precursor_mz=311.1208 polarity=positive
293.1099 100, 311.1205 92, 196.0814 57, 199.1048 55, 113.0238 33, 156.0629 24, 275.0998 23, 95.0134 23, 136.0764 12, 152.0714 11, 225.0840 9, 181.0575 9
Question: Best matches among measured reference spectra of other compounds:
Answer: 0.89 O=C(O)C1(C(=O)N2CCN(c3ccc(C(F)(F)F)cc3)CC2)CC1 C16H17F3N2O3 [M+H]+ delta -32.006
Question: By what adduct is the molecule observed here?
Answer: [M+H]+
Question: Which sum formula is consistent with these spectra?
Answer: C15H16F2N2O3
Question: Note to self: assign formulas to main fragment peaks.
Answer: 293.1099 C15H15F2N2O2+, 199.1048 C10H13F2N2+, 196.0814 C10H10F2N2+
Question: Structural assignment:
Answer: O=C(O)C1(C(=O)N2CCN(c3cc(F)ccc3F)CC2)CC1
Question: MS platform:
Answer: Bruker timsTOF Pro 2
Question: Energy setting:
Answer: stepped 20/40/60 eV
Question: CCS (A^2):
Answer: 163.5
